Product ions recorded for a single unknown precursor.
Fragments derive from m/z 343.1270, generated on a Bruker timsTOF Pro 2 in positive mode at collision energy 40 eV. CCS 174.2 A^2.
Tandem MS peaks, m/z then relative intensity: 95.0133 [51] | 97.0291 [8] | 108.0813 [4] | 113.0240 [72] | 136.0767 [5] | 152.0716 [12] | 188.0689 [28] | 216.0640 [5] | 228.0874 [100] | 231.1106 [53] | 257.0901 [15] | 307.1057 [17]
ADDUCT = [M+H]+
NEUTRAL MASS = 342.1191
PRECURSOR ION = C16H18F3N2O3+
FRAGMENTS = 231.1106 C11H14F3N2+, 188.0689 C9H9F3N+, 113.0240 C5H5O3+
FORMULA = C16H17F3N2O3
RDBE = 8
GROUPS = carboxylic acid, amide, aniline nitrogen, benzene ring, piperazine, trifluoromethyl
SMILES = O=C(O)C1(C(=O)N2CCN(c3ccc(C(F)(F)F)cc3)CC2)CC1
